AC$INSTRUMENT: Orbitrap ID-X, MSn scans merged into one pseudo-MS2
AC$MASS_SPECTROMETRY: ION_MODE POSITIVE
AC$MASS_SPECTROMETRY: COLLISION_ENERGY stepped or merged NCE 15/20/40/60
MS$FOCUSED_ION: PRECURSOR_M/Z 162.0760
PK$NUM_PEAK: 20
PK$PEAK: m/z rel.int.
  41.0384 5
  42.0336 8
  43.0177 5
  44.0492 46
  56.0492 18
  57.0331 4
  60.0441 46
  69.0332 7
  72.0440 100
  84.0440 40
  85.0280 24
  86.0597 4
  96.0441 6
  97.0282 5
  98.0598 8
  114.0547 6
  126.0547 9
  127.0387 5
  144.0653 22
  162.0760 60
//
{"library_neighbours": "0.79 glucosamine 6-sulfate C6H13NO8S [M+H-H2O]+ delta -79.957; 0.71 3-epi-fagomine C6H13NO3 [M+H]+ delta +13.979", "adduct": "[M+H-H2O]+", "formula": "C6H13NO5", "precursor_ion": "C6H12NO4+", "fragments": "144.0653 C6H10NO3+; 126.0547 C6H8NO2+; 85.0280 C4H5O2+; 84.0440 C4H6NO+; 72.0440 C3H6NO+; 60.0441 C2H6NO+; 56.0492 C3H6N+; 44.0492 C2H6N+", "smiles": "NC(C(O)C=O)C(O)C(O)CO", "name": "Kanosamine"}
